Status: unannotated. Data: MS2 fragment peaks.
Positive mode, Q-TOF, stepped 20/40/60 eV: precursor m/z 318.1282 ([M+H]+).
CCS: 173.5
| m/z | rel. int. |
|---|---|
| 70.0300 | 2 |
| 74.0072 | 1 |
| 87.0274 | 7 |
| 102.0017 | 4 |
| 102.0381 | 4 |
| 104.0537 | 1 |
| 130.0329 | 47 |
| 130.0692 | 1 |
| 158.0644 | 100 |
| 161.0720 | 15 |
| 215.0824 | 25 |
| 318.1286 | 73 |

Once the [M+H]+ adduct is accounted for, M = 318.1282 - 1.0073 = 317.1209 Da.
10 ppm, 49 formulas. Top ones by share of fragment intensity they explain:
C13H20FN3O3S -0.1 ppm, 88%
C16H19N3O2S +3.5 ppm, 100%
C11H19F4N3OS +7.7 ppm, 93%
On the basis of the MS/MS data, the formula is C16H19N3O2S (+3.5 ppm; 9 rings and double bonds).
Annotated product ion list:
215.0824 C12H11N2O2+, loss of C4H9NS
161.0720 C9H9N2O+, loss of C7H11NOS
158.0644 C7H12NOS+, loss of C9H8N2O
130.0329 C5H8NOS+, loss of C11H12N2O
102.0381 C4H8NS+, loss of C12H12N2O2
102.0017 C3H4NOS+, loss of C13H16N2O
87.0274 C4H7S+, loss of C12H13N3O2
Likely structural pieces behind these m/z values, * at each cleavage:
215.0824 *C(=O)CCn1c(C)nc2ccccc2c1=O
161.0720 *n1c(C)nc2ccccc2c1=O
158.0644 *CCC(=O)N1CCSCC1
130.0329 *C(=O)N1CCSCC1
What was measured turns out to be Cc1nc2ccccc2c(=O)n1CCC(=O)N1CCSCC1, i.e. C16H19N3O2S.
